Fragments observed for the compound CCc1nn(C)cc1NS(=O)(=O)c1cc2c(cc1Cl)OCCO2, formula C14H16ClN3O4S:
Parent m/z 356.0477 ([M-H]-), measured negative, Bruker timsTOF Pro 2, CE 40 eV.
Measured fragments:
+++, >30% at m/z 264.045 [C11H10N3O3S-] / 199.037.
++, 5-30% at m/z 356.050 [C14H15ClN3O4S-] / 292.037 / 264.066 / 264.054 / 232.968 [C8H6ClO4S-] / 228.076 / 222.023 / 200.085 / 171.052 / 158.011.
